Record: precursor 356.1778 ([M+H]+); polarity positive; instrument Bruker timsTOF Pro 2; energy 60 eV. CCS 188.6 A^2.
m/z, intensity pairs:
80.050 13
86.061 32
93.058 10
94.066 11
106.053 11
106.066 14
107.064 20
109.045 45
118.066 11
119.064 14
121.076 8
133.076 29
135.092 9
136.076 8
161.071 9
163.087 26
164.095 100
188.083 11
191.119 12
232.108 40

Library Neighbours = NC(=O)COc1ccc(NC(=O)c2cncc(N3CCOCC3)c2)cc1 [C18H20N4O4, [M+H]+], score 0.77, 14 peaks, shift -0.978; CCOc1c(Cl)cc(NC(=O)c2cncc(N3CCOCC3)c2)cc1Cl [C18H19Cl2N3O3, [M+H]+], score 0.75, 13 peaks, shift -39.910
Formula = C20H22FN3O2
Fragments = 121.076 C7H9N2+; 118.066 C8H8N+; 109.045 C7H6F+; 106.066 C7H8N+; 86.061 C4H8NO+
Diagnostic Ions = 109.045 = fluorobenzyl
Groups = amide; benzene ring; pyridine; morpholine; aryl fluoride
Smiles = O=C(c1cncc(N2CCOCC2)c1)N(Cc1ccccc1F)C1CC1
